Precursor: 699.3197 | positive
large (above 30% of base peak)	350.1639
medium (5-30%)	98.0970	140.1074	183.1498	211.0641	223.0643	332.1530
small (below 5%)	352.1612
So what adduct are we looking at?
[2M+H]+
Computed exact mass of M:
349.1557
Elemental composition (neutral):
C18H24ClN3O2
Fragment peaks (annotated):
350.1639 C18H25ClN3O2+, 332.1530 C18H23ClN3O+, 183.1498 C10H19N2O+, 140.1074 C8H14NO+, 98.0970 C6H12N+
Predicted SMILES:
CC(=O)N1CCC(NC2CCN(c3ccccc3Cl)C2=O)C(C)C1
MS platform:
Bruker timsTOF Pro 2
Which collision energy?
40 eV
Collision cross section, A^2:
248.9
